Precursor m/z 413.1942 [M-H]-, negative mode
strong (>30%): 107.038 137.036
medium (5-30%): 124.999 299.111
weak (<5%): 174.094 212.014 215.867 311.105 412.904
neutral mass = 414.2016
candidate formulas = C20H26N6O4 (-0.2 ppm), C13H32ClN8O3P (-2.1 ppm), C22H30ClF3N2 (-8.4 ppm), C15H24F2N10O2 (-8.9 ppm), C25H26N4O2 (-9.9 ppm); 108 CHNOPSFCl formulas within 10 ppm
formula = C20H26N6O4
fragments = 137.036 C6H5N2O2-
groups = amide, lactam, nitro, pyridine, pyrazole
smiles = Cc1ncc([N+](=O)[O-])cc1C(=O)NCC1CC(=O)N(C(C)(C)C)C1c1cnn(C)c1
instrument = Bruker timsTOF Pro 2
collision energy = 40 eV
ccs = 204.9
